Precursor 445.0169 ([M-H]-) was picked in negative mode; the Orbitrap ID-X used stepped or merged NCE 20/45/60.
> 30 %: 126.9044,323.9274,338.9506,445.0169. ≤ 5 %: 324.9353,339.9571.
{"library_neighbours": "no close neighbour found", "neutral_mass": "446.0240", "formula": "C18H15IN4O2", "fragments": "339.9571 C11H7IN3O2-; 338.9506 C11H6IN3O2-; 323.9274 C10H3IN3O2-; 126.9044 I-", "groups": "methoxy; benzene ring; pyridine; imidazole", "smiles": "c1(OC)cc2c(cc1I)ncc1[nH]c(=O)n(C(C)c3ccccn3)c12"}
